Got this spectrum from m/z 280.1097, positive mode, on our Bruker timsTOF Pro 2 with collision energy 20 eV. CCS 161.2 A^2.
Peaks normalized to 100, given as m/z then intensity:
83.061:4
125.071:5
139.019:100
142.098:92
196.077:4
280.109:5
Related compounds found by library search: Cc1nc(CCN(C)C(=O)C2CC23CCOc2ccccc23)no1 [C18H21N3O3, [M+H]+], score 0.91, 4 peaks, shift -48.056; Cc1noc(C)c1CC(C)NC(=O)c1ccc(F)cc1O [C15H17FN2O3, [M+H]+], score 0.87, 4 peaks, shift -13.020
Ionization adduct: [M+H]+
Formula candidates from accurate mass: C13H14FN3O3 (+1.8 ppm), C11H16F3N3S (+2.6 ppm), C11H19FNO4P (-4.1 ppm), C13H17N3O2S (-6.2 ppm), C11H11F2N7 (-7.1 ppm); 25 CHNOPSFCl formulas within 10 ppm
Assigned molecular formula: C13H14FN3O3
Fragment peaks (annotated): 196.077 C10H11FNO2+, 142.098 C6H12N3O+, 139.019 C7H4FO2+, 125.071 C6H9N2O+, 83.061 C4H7N2+
What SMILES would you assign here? n1c(C(CC)NC(=O)c2c(O)cccc2F)noc1C
